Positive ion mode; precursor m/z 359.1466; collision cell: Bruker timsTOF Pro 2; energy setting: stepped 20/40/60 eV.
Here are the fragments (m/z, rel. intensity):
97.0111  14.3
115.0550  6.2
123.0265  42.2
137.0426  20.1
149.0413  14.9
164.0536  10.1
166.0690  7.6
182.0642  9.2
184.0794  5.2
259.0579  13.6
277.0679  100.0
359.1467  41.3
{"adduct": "[M+H]+", "formula": "C16H26N2O3S2", "smiles": "CN(C1CCCCC1)S(=O)(=O)N1CC(CO)C(c2ccsc2)C1"}
